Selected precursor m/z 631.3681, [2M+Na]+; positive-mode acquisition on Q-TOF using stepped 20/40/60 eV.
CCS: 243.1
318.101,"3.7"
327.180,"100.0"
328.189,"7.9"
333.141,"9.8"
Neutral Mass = 304.1899
Formula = C16H24N4O2
